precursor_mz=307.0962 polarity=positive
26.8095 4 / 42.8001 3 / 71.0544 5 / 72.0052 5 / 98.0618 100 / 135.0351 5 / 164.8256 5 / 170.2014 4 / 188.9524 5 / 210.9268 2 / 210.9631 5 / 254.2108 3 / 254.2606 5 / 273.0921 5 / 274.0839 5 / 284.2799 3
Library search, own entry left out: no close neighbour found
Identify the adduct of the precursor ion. [M+H]+
Neutral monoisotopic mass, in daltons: 306.0884
Possible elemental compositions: C14H15ClN4O2 (+1.9 ppm), C12H11FN6O3 (+4.1 ppm), C12H19FN2O2S2 (+5.6 ppm); 66 CHNOPSFCl formulas within 10 ppm
Which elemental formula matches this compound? C14H15ClN4O2
MS2 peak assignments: 98.0618 C5H8NO+
Exam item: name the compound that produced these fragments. 1-{[5-(4-chlorophenyl)-1,3,4-oxadiazol-2-yl]methyl}pyrrolidine-3-carboxamide
Any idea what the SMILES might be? NC(=O)C1CCN(Cc2nnc(-c3ccc(Cl)cc3)o2)C1
MS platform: Bruker timsTOF Pro 2
Collision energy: stepped 20/40/60 eV
CCS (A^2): 245.5
